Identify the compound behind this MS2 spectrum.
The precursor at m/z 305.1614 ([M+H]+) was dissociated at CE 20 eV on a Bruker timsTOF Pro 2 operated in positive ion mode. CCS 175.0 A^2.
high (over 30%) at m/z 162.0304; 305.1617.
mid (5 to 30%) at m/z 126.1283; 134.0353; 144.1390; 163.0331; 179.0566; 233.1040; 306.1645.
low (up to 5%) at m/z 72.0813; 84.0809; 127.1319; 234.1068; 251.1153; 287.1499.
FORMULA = C15H20N4O3
SMILES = CCC1CN(C(=O)c2ccc3[nH]c(=O)[nH]c3n2)CC(CC)O1
